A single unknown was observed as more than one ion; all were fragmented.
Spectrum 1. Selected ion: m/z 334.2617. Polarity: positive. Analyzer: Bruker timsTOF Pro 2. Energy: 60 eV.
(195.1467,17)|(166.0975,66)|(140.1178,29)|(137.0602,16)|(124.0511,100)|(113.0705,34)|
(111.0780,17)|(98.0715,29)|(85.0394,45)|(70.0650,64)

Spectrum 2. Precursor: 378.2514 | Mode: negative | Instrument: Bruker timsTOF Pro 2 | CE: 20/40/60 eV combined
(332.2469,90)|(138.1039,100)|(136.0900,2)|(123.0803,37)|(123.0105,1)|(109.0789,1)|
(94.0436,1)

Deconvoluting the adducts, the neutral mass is 333.2544 from 334.2617 as [M+H]+, 333.2532 from 378.2514 as [M+HCOO]-.
Q: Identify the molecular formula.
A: C18H31N5O
Q: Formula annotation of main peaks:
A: from the [M+HCOO]- precursor, 332.2469 C18H30N5O-, 138.1039 C7H12N3-
Q: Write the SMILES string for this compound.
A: CCCc1cc(NC(=O)NC2CCN(CC3CCCC3)C2)n(C)n1
